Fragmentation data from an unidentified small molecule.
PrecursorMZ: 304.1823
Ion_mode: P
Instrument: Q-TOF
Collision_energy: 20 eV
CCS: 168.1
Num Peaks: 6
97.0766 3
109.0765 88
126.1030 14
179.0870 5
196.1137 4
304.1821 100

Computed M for [M+H]+: 304.1823 - 1.0073 = 303.1750
Taking C17H22FN3O from the 15 candidates at 10 ppm (+1.1 ppm error, RDBE 8).
Key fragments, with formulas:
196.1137 C11H15FNO+, loss of C6H8N2
179.0870 C11H12FO+, loss of C6H11N3
126.1030 C6H12N3+, loss of C11H11FO
109.0765 C6H9N2+, loss of C11H14FNO
97.0766 C5H9N2+, loss of C12H14FNO
Structural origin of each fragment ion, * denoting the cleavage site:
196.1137 *NC(=O)CC(C)Cc1cccc(F)c1
179.0870 *C(=O)CC(C)Cc1cccc(F)c1
126.1030 *NCc1nc(C)c(C)[nH]1
109.0765 *Cc1nc(C)c(C)[nH]1
Structure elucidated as Cc1nc(CNC(=O)CC(C)Cc2cccc(F)c2)[nH]c1C; its formula is C17H22FN3O.
